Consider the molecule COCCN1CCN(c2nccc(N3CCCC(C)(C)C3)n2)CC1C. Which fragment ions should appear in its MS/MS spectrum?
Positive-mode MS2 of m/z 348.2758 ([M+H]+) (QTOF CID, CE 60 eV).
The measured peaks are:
INTENSE [over 30%] at m/z 233.177 [C13H21N4+], 247.192 [C14H23N4+], 273.208 [C16H25N4+], 137.083 [C6H9N4+].
MODERATE [5 to 30%] at m/z 149.083 [C7H9N4+], 163.099 [C8H11N4+], 189.114 [C10H13N4+], 191.129 [C10H15N4+].
